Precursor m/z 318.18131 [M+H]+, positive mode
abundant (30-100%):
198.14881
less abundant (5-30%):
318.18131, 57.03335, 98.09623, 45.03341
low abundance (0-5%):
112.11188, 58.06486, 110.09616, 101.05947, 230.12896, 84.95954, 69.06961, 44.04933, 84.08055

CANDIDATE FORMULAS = C17H23N3O3 (+0.3 ppm), C12H26F3N3OS (-2.6 ppm), C15H28NO4P (-4.9 ppm); 13 CHNOPSFCl formulas within 5 ppm
FORMULA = C17H23N3O3
FRAGMENTS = 198.14881 C11H20NO2+; 112.11188 C7H14N+; 110.09616 C7H12N+; 98.09623 C6H12N+; 58.06486 C3H8N+; 57.03335 C3H5O+; 45.03341 C2H5O+
GROUPS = tertiary amine, nitrile, pyridine, piperidine
SMILES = N#Cc1ccnc(OCC2CCN(CC3COCCO3)CC2)c1
NAME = 2-({1-[(1,4-dioxan-2-yl)methyl]piperidin-4-yl}methoxy)pyridine-4-carbonitrile
INSTRUMENT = Orbitrap ID-X, MSn scans merged into one pseudo-MS2
COLLISION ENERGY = stepped or merged NCE 20/30/40/60
